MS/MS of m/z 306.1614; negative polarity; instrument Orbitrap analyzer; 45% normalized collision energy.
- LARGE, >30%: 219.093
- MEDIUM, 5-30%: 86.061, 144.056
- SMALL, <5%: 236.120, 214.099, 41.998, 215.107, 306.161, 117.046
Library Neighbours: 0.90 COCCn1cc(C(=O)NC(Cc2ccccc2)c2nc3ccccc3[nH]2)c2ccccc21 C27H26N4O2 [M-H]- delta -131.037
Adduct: [M-H]-
Formula: C19H21N3O
Rdbe: 11
Smiles: c1(C(Cc2ccccc2)NC(=O)C(C)C)nc2ccccc2[nH]1
